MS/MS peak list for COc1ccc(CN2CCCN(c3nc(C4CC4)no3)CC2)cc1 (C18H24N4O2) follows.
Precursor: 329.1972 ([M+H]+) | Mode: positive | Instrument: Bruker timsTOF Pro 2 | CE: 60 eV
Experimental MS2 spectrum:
77.040 | 18% [C6H5+]
78.047 | 13% [C6H6+]
91.055 | 16% [C7H7+]
106.042 | 4% [C5H4N3+]
121.065 | 100% [C8H9O+]
CCS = 178.1
